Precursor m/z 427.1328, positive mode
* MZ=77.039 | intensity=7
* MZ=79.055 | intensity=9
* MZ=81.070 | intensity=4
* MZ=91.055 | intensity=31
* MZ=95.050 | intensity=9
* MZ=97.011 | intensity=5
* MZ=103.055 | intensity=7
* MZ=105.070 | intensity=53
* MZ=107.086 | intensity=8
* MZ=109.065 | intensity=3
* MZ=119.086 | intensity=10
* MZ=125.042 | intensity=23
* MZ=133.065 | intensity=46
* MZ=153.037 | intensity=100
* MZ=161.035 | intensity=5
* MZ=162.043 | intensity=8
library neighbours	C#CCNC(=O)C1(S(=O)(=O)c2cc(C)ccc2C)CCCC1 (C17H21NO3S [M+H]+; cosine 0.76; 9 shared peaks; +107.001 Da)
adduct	[M+H]+
candidate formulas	C22H22N2O5S (+1.4 ppm), C13H21F3N8OS2 (+5.5 ppm), C16H28Cl2F4N2S (-7.3 ppm); 248 CHNOPSFCl formulas within 10 ppm
formula	C22H22N2O5S
diagnostic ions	77.039 = phenyl
smiles	Cc1ccc(S(=O)(=O)C2(c3nc(-c4ccc5c(c4)OCO5)no3)CCCC2)cc1C
instrument	Bruker timsTOF Pro 2
collision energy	60 eV
ccs	201.2
